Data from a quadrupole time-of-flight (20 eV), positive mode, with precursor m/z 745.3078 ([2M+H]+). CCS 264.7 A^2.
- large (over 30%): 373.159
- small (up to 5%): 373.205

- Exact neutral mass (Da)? 372.1508
- Elemental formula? C20H24N2O3S
- What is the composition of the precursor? C40H49N4O6S2+
